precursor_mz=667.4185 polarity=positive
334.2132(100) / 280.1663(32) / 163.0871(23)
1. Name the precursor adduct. [2M+H]+
2. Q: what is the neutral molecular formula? C18H27N3O3
3. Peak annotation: 334.2132 C18H28N3O3+; 280.1663 C14H22N3O3+; 163.0871 C9H11N2O+
4. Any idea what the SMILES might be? O=C(c1n[nH]c2c1CCCCC2)N1CCOC(COCC2CC2)C1
5. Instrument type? Bruker timsTOF Pro 2
6. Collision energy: stepped 20/40/60 eV
7. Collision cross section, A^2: 269.7
